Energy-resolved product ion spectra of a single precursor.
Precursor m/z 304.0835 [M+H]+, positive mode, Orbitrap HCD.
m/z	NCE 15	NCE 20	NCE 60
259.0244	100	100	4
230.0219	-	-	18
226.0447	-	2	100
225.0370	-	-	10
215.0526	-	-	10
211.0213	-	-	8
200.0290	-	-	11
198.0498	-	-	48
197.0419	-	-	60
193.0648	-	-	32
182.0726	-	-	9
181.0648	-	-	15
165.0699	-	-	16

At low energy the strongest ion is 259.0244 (C14H11OS2+), but at high energy 226.0447 (C14H10OS+) outgrows it.
1. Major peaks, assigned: 259.0244 C14H11OS2+, 230.0219 C13H10S2+, 226.0447 C14H10OS+, 225.0370 C14H9OS+, 215.0526 C13H11OS+, 200.0290 C12H8OS+, 198.0498 C13H10S+, 197.0419 C13H9S+
2. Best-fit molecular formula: C16H17NOS2
3. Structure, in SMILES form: Cc1sc(CN(C)C)c2c1C(=O)c1ccccc1CS2
